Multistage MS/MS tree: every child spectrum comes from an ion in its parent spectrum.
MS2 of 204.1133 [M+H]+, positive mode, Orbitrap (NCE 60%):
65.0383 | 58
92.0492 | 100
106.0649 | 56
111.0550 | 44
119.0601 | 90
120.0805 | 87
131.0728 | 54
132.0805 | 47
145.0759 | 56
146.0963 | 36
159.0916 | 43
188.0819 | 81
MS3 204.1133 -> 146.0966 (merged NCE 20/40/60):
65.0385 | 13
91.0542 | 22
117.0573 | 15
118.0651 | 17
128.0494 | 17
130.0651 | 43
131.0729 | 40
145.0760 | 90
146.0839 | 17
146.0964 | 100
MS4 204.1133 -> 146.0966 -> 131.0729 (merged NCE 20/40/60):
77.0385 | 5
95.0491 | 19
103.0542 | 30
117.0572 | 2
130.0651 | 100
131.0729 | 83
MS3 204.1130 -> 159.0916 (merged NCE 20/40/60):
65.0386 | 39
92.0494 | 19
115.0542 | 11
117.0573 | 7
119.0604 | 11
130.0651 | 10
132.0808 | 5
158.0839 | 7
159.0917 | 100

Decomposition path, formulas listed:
C11H14N3O+ -(CH2N2O)-> C10H12N+ -(CH3)-> C9H9N+
C11H14N3O+ -(CH3NO)-> C10H11N2+
- Write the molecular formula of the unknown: C11H13N3O
- So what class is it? Benzenoids > Benzene and substituted derivatives > Aniline and substituted anilines
- Identify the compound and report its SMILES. CC1CC(=O)NN=C1c1ccc(N)cc1
